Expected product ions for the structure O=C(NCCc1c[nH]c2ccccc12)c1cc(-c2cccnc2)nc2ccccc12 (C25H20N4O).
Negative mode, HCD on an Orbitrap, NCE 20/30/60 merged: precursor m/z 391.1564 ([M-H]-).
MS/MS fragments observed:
strong (>30%): 41.9979 [CNO-] 391.1539 [C25H19N4O-] 205.0755 [C14H9N2-]
medium (5-30%): 248.0809 [C15H10N3O-] 185.0704 [C11H9N2O-] 204.0685 [C14H8N2-] 160.0867 223.0861 186.0656
